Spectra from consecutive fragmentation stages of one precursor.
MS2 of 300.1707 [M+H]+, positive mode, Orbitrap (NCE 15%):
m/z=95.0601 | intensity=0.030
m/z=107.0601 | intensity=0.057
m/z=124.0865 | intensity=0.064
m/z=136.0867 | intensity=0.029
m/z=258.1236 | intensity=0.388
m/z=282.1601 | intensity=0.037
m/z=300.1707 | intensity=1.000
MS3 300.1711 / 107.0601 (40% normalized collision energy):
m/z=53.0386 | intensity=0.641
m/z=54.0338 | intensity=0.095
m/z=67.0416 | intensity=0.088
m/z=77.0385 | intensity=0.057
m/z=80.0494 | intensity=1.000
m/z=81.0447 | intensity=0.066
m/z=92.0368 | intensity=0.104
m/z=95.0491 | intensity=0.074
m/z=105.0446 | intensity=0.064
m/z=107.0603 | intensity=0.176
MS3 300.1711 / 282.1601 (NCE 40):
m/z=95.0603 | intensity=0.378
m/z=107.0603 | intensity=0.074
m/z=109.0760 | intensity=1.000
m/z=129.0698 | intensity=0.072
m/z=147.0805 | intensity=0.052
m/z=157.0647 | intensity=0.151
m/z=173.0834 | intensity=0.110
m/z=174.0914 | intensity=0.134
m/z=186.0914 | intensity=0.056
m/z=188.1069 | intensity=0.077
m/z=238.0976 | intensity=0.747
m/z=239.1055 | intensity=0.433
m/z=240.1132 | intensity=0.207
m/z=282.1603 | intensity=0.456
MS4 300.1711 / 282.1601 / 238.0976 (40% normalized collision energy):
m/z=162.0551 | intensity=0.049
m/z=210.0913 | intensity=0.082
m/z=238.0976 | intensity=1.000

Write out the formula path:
C17H22N3O2+, minus C11H15NO2 gives C6H7N2+
C17H22N3O2+, minus H2O gives C17H20N3O+, minus C3H8 gives C14H12N3O+
1. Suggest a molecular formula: C17H21N3O2
2. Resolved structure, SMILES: c1(C(C)C)ccccc1OCC(=O)N1CCc2[nH]ncc2C1
